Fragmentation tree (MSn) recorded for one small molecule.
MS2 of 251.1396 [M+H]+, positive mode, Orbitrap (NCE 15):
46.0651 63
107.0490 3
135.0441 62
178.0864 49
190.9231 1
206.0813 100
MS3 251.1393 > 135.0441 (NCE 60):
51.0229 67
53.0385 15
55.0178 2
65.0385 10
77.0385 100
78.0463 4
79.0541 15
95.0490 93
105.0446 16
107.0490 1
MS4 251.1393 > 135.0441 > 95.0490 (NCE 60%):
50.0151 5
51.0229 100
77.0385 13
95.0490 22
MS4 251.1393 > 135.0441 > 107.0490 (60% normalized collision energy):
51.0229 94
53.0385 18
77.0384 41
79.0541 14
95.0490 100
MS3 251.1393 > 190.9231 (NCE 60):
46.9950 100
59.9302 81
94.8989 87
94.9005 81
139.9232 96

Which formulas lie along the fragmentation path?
C13H19N2O3+ -(C5H12N2O)-> C8H7O2+ -(C2O)-> C6H7O+
C13H19N2O3+ -(C5H12N2O)-> C8H7O2+ -(CO)-> C7H7O+
FORMULA	C13H18N2O3
SMILES	CC(NC(=O)c1ccoc1C1CC1)C(=O)N(C)C
